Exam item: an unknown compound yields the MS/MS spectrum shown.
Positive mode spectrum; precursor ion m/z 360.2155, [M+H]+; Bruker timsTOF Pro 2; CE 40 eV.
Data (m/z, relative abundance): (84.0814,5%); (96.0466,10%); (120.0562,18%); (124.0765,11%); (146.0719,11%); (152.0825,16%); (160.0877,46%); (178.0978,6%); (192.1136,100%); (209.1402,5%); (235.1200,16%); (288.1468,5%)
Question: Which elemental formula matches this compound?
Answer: C17H25N7O2
Question: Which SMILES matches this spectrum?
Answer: CCc1c(C(=O)NCC2CC(OC)CN2c2ccncn2)nnn1CC
